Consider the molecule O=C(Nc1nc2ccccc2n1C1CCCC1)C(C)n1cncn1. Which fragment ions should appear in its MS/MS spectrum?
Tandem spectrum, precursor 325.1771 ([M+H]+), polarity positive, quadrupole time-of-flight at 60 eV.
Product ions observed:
peaks <- data.frame(masses = c(92.050, 118.053, 119.061, 133.064, 133.076, 134.072, 160.087),
  heights = c(9, 8, 44, 4, 9, 14, 100))
CCS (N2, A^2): 176.9
